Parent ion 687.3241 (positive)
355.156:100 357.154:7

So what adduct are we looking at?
[2M+Na]+
What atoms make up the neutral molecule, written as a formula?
C17H24N4OS
What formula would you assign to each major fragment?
355.156 C17H24N4NaOS+
Instrument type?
Bruker timsTOF Pro 2
Energy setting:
stepped 20/40/60 eV
Collision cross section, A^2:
257.5
